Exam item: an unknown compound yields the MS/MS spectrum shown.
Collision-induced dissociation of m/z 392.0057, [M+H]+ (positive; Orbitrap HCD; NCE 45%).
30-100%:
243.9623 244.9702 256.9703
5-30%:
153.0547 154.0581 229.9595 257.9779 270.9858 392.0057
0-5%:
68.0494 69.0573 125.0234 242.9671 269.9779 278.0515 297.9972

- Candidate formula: C14H15Cl2N3O2S2
- Which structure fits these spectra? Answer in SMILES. CS(=O)(=O)N1CCN(c2nc(-c3ccc(Cl)cc3Cl)cs2)CC1
